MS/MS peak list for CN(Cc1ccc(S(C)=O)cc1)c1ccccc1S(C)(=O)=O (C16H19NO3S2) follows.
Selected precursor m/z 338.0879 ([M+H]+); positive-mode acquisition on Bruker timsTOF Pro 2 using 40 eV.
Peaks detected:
intense, over 30% | 107.0501
moderate, 5 to 30% | 118.0661 [C8H8N+], 153.0378 [C8H9OS+], 242.1011 [C15H16NS+], 244.0797 [C14H14NOS+]
faint, up to 5% | 77.0398 [C6H5+], 137.0431 [C8H9S+], 194.0967 [C14H12N+], 195.1047
CCS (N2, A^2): 175.1
